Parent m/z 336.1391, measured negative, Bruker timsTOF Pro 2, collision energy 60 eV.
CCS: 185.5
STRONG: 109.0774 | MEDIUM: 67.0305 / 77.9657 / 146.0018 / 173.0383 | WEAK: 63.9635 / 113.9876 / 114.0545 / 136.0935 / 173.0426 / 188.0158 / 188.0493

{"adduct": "[M-H]-", "fragments": "109.0774 C6H9N2-; 77.9657 NO2S-; 67.0305 C3H3N2-", "formula": "C16H23N3O3S", "smiles": "CC(c1ccccc1)C(CO)NS(=O)(=O)c1cn(C(C)C)cn1", "name": "N-(1-hydroxy-3-phenylbutan-2-yl)-1-(propan-2-yl)-1H-imidazole-4-sulfonamide"}
